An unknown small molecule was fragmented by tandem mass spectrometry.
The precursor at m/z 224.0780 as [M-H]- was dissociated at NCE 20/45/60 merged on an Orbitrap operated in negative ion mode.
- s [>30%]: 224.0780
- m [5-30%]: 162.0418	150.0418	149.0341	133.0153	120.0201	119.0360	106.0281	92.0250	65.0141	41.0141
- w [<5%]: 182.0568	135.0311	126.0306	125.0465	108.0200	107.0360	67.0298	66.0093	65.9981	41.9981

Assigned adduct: [M-H]-. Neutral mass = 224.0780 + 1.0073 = 225.0853 Da.
5 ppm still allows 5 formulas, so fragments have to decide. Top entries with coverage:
C8H19NO2S2 -2.0 ppm, 18%
C6H13F2N5S -3.1 ppm, 16%
C8H14ClF2N3 +3.8 ppm, 6%
C8H11N5O3 -4.1 ppm, 100%
Result: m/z 119.0360 explained (C5H3N4-, C8H11N5O3); not explained (C8H19NO2S2).
Fragment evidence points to C8H11N5O3; deviation -4.1 ppm, 6 rings plus double bonds.
Fragment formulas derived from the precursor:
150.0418 C5H4N5O-, loss of C3H6O2
133.0153 C5HN4O-, loss of C3H9NO2
120.0201 C5H2N3O-, loss of C3H8N2O2
119.0360 C5H3N4-, loss of C3H7NO3
106.0281 C4H2N4-, loss of C4H8NO3
Which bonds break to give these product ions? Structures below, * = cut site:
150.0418 *n1cnc2c(=O)nc(N)[nH]c21
133.0153 *c1nc(=O)c2ncn(*)c2[nH]1
Predicted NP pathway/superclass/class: Alkaloids > Pseudoalkaloids > pteridine alkaloids
Anyone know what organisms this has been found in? Epicoccum nigrum
It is acyclovir, C8H11N5O3; SMILES string Nc1nc(=O)c2ncn(COCCO)c2[nH]1.
